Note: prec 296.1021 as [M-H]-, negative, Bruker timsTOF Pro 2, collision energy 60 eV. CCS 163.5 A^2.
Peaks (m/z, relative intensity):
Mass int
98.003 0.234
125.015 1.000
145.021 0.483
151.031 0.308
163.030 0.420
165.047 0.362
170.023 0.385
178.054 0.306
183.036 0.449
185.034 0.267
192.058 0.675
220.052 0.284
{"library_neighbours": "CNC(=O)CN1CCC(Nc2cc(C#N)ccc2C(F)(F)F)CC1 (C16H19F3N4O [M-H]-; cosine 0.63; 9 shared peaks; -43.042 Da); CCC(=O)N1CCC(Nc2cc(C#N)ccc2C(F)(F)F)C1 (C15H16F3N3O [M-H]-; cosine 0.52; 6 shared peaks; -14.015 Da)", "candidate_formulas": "C14H14F3N3O (+1.6 ppm), C9H17F2N5O2S (+7.7 ppm), C11H23NO4S2 (+8.5 ppm), C9H21ClN5O2P (-9.3 ppm); 33 CHNOPSFCl formulas within 10 ppm", "formula": "C14H14F3N3O", "fragments": "185.034 C8H4F3N2-; 170.023 C8H3F3N-; 98.003 C7N-", "smiles": "CN1CC(Nc2cc(C#N)ccc2C(F)(F)F)CCC1=O"}
